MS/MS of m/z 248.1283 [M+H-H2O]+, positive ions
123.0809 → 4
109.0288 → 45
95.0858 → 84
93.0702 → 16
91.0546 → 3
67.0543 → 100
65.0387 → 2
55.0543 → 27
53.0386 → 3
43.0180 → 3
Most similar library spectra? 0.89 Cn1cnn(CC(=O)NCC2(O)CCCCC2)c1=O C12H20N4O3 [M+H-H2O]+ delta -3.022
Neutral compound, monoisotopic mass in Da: 265.1314
What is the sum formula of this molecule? C14H19NO4
PRECURSOR_FORMULA: C14H18NO3+
Suggested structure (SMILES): c1coc(C)c1C(=O)NC1CCCCCC1C(=O)O
Which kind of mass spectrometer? Orbitrap ID-X
Collision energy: NCE 60%
